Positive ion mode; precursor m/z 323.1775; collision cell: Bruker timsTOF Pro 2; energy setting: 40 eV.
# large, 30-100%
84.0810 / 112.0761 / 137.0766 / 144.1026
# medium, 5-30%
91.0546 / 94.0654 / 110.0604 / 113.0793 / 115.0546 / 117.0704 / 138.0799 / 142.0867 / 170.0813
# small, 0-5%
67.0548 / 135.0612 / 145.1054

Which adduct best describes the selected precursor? [M+H]+. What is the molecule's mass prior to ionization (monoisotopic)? 322.1693. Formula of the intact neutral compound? C17H23FN2O3. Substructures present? ester; methoxy; urea; benzene ring; piperidine; aryl fluoride. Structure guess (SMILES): COC(=O)C1CCN(C(=O)NC(C)c2ccc(C)c(F)c2)CC1.
